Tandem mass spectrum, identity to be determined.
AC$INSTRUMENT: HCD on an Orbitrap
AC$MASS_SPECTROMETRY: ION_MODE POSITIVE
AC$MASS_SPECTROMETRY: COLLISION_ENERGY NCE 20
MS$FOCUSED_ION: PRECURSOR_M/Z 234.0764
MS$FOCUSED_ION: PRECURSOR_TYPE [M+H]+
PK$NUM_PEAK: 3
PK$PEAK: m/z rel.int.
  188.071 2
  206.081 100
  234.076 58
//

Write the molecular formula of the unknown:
C12H11NO4
Can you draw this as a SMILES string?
COc1cc2ccc(C(=O)O)nc2cc1OC
Name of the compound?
6,7-Dimethoxyquinoline-2-carboxylic acid
